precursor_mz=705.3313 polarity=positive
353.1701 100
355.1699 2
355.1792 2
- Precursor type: [2M+H]+
- Identify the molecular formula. C16H19F3N6
- Degree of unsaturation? 9
- Which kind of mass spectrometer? Bruker timsTOF Pro 2
- Energy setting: 20 eV
- Collision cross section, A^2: 251.2
